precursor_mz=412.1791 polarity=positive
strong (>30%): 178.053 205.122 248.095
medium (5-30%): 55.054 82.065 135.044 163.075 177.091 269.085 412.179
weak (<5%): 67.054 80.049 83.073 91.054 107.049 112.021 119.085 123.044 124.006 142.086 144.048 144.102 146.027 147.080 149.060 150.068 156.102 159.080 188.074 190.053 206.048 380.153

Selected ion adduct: [M+H]+. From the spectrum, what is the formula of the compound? C20H29NO6S. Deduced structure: COC(=O)C1CCN(S(=O)(=O)CCCOc2cccc3c2OC(C)(C)C3)CC1. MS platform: Orbitrap ID-X. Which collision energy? merged NCE 20/30/60.
